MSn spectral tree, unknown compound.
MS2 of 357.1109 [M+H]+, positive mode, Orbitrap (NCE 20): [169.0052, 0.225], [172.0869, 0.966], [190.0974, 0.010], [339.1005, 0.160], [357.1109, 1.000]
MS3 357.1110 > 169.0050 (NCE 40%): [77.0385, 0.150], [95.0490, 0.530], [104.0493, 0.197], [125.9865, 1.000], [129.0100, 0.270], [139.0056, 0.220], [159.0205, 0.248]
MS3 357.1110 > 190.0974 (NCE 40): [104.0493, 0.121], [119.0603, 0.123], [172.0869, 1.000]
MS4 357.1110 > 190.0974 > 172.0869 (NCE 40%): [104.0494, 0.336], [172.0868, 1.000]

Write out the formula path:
C18H18ClN4O2+ -(C10H12N4)-> C8H6ClO2+
What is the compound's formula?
C18H17ClN4O2
Proposed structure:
COc1cc(Cl)cc(C(=O)NCCc2nc(-c3ccccc3)n[nH]2)c1
